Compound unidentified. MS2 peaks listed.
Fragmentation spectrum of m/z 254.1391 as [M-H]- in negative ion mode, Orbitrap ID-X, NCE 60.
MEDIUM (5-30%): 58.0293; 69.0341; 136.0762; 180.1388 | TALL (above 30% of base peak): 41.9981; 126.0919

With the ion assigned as [M-H]-, the free molecule has mass 254.1391 + 1.0073 = 255.1464.
5 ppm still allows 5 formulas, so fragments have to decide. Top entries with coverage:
C8H22ClN5O2 +0.7 ppm, 10%
C7H22N5O3P +1.4 ppm, 100%
C11H23F2NOS -1.8 ppm, 85%
C13H21NO4 -2.7 ppm, 100%
Rather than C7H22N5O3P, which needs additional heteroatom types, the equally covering C13H21NO4 is selected (-2.7 ppm, RDBE 4).
Fragment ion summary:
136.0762 C8H10NO-, loss of C5H10O3
126.0919 C7H12NO-, loss of C6H8O3
69.0341 C4H5O-, loss of C9H15NO3
58.0293 C2H4NO-, loss of C11H16O3
41.9981 CNO-, loss of C12H20O3; cyanate
Structural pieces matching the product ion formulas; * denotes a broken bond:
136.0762 *CNC(=O)C1CCCC(*)C1
126.0919 *NC(=O)C1CCCC(*)C1
69.0341 *C1(CO)CC1
58.0293 *CNC(*)=O
The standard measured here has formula C13H21NO4 and structure O=C(O)C1CCCC(C(=O)NCC2(CO)CC2)C1.
